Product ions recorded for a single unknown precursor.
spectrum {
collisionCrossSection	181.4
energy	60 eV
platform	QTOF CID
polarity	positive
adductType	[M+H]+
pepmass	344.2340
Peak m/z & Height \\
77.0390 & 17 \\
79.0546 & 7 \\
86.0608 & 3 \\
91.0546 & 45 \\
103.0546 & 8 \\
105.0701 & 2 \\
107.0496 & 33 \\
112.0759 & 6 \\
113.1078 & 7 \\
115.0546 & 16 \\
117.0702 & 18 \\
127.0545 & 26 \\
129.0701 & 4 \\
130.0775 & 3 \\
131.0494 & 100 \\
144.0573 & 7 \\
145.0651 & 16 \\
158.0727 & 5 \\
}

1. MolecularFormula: C20H29N3O2
2. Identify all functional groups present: amide; secondary amine; tertiary amine; benzene ring; piperazine
3. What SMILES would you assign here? CC(=O)N1CCN(CCNC2CC3(CCC3)Oc3ccccc32)CC1
